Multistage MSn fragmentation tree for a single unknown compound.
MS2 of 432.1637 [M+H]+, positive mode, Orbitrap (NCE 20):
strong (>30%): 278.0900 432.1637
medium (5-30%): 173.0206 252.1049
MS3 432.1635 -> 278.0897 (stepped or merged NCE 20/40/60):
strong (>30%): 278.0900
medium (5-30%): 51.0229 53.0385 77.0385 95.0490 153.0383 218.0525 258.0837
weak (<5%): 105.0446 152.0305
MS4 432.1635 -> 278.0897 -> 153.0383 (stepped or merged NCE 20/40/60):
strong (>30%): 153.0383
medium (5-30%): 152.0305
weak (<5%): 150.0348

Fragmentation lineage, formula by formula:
C21H21F3N5O2+ -(C7H10N2O2)-> C14H11F3N3+ -(C6H6FN2)-> C8H5F2N+
Give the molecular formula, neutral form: C21H20F3N5O2
Give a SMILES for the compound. CC(C)c1cc(=O)nc(-n2nc(C3CC3)cc2NC(=O)c2ccccc2C(F)(F)F)[nH]1
